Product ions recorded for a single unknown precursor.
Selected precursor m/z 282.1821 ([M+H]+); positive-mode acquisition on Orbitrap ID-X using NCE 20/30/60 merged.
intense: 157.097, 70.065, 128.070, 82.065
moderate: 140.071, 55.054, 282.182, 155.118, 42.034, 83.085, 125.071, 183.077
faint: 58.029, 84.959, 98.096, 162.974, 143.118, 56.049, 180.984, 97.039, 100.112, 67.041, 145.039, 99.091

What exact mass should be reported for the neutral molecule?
281.1739
Which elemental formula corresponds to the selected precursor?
C14H24N3O3+
Main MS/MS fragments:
157.097 C7H13N2O2+; 155.118 C8H15N2O+; 140.071 C7H10NO2+; 128.070 C6H10NO2+; 82.065 C5H8N+; 70.065 C4H8N+; 55.054 C4H7+; 42.034 C2H4N+
Peak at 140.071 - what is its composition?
C7H10NO2+
Assign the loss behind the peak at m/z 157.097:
C7H11NO
Composition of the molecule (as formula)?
C14H23N3O3
What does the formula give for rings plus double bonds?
5
Which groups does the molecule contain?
lactam, urea, piperidine
Best-matching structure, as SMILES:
O=C1COC2(CCN(C(=O)NC3CCCCC3)CC2)N1
